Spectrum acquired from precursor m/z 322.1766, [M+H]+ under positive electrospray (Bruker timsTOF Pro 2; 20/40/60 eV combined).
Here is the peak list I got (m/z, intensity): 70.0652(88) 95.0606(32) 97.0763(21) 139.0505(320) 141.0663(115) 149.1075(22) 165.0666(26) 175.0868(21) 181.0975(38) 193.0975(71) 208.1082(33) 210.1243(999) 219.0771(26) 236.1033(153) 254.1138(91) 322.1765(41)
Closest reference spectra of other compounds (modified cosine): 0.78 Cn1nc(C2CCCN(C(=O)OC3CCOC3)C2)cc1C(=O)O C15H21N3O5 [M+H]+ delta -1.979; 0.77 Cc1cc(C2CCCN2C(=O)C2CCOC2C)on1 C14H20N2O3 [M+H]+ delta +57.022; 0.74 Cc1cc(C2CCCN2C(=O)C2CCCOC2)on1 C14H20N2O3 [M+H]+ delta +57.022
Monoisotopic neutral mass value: 321.1689
Molecular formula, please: C16H23N3O4
Major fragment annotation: 254.1138 C11H16N3O4+; 236.1033 C11H14N3O3+; 210.1243 C10H16N3O2+; 193.0975 C10H13N2O2+; 181.0975 C9H13N2O2+; 141.0663 C6H9N2O2+; 139.0505 C6H7N2O2+; 70.0652 C4H8N+
Structural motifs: carboxylic acid, carbamate, piperidine, pyrazole
In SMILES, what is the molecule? Cn1nc(C2CCCN(C(=O)OC3CCCC3)C2)cc1C(=O)O
